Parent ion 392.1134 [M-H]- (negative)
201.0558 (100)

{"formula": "C22H19NO6", "name": "methyl 1-{[(2,3-dihydro-1,4-benzodioxin-6-yl)carbamoyl]methoxy}naphthalene-2-carboxylate", "smiles": "COC(=O)c1ccc2ccccc2c1OCC(=O)Nc1ccc2c(c1)OCCO2", "instrument": "Bruker timsTOF Pro 2", "collision_energy": "20 eV", "ccs": "193.9"}
